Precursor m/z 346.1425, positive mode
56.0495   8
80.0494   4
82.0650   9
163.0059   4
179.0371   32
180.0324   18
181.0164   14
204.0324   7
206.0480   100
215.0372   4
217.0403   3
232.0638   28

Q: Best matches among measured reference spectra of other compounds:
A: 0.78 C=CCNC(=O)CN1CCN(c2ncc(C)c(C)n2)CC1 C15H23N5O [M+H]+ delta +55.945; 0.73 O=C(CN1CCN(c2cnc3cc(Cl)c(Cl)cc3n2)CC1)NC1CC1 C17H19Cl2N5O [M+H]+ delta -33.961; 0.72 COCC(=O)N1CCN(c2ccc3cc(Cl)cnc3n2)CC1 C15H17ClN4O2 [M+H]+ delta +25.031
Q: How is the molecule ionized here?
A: [M+H]+
Q: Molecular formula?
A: C17H20ClN5O
Q: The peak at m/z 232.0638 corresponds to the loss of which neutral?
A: C5H10N2O
Q: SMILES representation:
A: O=C(CN1CCN(c2ccc3cc(Cl)cnc3n2)CC1)NC1CC1
Q: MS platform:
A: Orbitrap ID-X
Q: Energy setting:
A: NCE 60
